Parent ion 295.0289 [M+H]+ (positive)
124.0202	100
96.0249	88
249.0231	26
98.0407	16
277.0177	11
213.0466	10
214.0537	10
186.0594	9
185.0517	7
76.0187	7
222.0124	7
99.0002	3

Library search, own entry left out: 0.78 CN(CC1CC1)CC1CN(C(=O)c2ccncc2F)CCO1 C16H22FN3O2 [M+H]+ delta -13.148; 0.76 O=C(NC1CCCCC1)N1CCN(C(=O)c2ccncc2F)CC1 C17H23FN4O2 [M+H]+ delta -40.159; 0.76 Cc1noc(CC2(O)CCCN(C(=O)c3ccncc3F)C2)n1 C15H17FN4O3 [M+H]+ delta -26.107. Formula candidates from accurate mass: C14H6N4O2S (+1.6 ppm), C13H8ClFN2O3 (+3.0 ppm), C7H9ClFN6O2P (+6.5 ppm), C10H6N4O7 (-6.9 ppm), C8H17Cl2FN2S2 (+7.5 ppm); 72 CHNOPSFCl formulas within 10 ppm. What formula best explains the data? C13H8ClFN2O3. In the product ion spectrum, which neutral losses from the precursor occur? CH2O2 (formic acid (or H2O + CO)) to 249.0231. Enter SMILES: c1(NC(=O)c2cncc(F)c2)cc(Cl)cc(C(=O)O)c1. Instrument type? Bruker timsTOF Pro 2. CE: 40 eV. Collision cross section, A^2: 170.1.
